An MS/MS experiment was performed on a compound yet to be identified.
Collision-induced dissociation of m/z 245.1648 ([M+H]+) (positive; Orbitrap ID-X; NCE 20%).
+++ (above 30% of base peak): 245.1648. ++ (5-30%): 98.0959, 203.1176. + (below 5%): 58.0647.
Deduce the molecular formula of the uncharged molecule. C15H20N2O
Structure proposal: C=CCCN1CC2CC(C1)c1cccc(=O)n1C2
Which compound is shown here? Rhombifoline
